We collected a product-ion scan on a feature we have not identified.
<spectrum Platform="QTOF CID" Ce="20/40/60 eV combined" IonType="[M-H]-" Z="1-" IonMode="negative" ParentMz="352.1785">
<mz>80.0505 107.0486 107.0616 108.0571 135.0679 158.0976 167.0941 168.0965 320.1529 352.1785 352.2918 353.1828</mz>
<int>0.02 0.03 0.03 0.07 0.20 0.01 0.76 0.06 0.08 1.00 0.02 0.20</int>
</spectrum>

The [M-H]- assignment implies a neutral mass of 352.1785 + 1.0073 = 353.1858 Da.
Neutral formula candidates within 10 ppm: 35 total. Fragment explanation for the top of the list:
C16H24FN5O3 -1.5 ppm, 86%
C19H23N5O2 +1.7 ppm, 86%
C17H28N3O3P -3.0 ppm, 86%
C18H28ClN3O2 -3.5 ppm, 86%
Tied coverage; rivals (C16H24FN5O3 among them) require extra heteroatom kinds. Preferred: C19H23N5O2, +1.7 ppm, RDBE 11.
Proposed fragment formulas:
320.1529 C18H18N5O-, loss of methanol (CH4O)
167.0941 C7H11N4O-, loss of C12H11NO
135.0679 C6H7N4-, loss of C13H15NO2
108.0571 C5H6N3-, loss of C14H16N2O2
107.0616 C6H7N2-, loss of C13H15N3O2
Output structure COC1CN(C(=O)CCc2cn(C)c3ccccc23)CC1c1c[nH]nn1, formula C19H23N5O2.
